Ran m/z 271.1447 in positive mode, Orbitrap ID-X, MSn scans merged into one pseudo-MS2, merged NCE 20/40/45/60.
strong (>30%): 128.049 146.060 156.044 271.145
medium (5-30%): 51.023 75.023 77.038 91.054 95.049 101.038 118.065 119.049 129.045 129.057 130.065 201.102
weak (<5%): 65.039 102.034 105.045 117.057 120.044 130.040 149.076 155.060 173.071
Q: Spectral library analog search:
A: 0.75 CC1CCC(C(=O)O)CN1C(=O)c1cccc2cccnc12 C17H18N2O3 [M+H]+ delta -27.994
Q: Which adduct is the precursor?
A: [M+H]+
Q: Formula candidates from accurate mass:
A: C9H18N8S (-0.3 ppm), C11H21F3N2S (-1.2 ppm), C10H24Cl2N4 (-1.4 ppm), C16H18N2O2 (+2.2 ppm), C15H23ClO2 (-4.6 ppm); 11 CHNOPSFCl formulas within 5 ppm
Q: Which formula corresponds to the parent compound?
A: C16H18N2O2
Q: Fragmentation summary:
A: 201.102 C12H13N2O+; 156.044 C10H6NO+; 130.065 C9H8N+; 129.057 C9H7N+; 128.049 C9H6N+; 95.049 C6H7O+; 77.038 C6H5+; 51.023 C4H3+
Q: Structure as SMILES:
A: CCN(C(=O)c1ccc2cccnc2c1)C1CCOC1
